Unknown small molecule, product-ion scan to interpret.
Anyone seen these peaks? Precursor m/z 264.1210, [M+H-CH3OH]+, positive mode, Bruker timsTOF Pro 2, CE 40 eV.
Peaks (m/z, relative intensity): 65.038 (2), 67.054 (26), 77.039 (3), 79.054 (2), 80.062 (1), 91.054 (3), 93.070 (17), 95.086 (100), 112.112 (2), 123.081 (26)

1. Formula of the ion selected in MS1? C12H17F3NO2+
2. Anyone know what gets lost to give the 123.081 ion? C4H6F3NO
3. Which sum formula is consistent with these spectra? C13H20F3NO3
4. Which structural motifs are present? ester; amide; methoxy; trifluoromethyl
5. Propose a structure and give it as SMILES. COC(=O)C1CCCCCC1NC(=O)CCC(F)(F)F
